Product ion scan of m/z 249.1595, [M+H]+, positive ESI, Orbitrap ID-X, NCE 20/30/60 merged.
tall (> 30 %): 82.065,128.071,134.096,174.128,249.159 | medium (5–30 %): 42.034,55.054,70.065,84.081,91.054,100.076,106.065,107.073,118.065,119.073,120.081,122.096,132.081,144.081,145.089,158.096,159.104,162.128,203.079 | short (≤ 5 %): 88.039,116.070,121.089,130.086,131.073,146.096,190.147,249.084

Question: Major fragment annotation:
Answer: 174.128 C12H16N+, 162.128 C11H16N+, 134.096 C9H12N+, 128.071 C6H10NO2+, 82.065 C5H8N+
Question: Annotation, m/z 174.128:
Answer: C12H16N+
Question: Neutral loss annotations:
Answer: C2H5NO2 (glycine) to 174.128
Question: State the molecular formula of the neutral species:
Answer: C14H20N2O2
Question: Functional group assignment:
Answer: carboxylic acid, tertiary amine, aniline nitrogen, benzene ring
Question: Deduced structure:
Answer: CCC1CN(C)c2ccccc2CN1CC(=O)O
